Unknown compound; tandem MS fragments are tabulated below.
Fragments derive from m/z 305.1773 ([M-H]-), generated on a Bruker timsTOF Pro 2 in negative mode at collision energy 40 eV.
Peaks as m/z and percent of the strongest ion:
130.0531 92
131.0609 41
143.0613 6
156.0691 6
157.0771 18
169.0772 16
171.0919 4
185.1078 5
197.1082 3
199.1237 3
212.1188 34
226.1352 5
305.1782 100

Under [M-H]-, neutral M equals 305.1773 + 1.0073 = 306.1846 Da.
Note: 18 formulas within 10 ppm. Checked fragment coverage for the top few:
C19H22N4 +0.4 ppm, 100%
C9H20F2N10 +1.7 ppm, 80%
C16H23FN4O -3.3 ppm, 100%
C18H27ClN2 -5.6 ppm, 77%
Coverage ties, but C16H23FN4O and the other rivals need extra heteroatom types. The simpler C19H22N4 is right (+0.4 ppm; RDBE 11).
Top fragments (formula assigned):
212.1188 C13H14N3-, loss of C6H7N
169.0772 C11H9N2-, loss of C8H12N2
157.0771 C10H9N2-, loss of C9H12N2
156.0691 C10H8N2-, loss of C9H13N2
143.0613 C9H7N2-, loss of C10H14N2
131.0609 C8H7N2-, loss of C11H14N2
130.0531 C8H6N2-, loss of C11H15N2
For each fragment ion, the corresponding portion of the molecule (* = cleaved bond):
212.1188 *N1CCC(Cc2nc3ccccc3[nH]2)CC1
143.0613 *C(*)Cc1nc2ccccc2[nH]1
131.0609 *Cc1nc2ccccc2[nH]1
130.0531 *Cc1nc2ccccc2[nH]1
These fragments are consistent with 2-({1-[(pyridin-4-yl)methyl]piperidin-4-yl}methyl)-1H-1,3-benzodiazole, C19H22N4 (C(c1nc2ccccc2[nH]1)C1CCN(Cc2ccncc2)CC1).
